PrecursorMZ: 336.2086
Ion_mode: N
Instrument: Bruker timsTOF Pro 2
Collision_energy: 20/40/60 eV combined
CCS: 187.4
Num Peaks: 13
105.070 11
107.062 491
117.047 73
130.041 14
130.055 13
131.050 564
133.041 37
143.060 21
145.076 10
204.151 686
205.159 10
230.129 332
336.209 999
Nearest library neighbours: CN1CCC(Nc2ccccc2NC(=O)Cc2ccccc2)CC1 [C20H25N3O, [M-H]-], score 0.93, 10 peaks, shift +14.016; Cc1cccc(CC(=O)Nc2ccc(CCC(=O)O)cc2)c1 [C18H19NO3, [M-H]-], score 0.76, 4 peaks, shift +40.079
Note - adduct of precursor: [M-H]-
What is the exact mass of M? 337.2154
State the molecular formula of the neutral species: C21H27N3O
Exercise: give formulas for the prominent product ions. 230.129 C13H16N3O-, 204.151 C12H18N3-, 133.041 C7H5N2O-, 131.050 C9H7O-, 117.047 C7H5N2-, 107.062 C6H7N2-
Connectivity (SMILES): c1cccc(NC(=O)Cc2ccc(C)cc2)c1NC1CCN(C)CC1
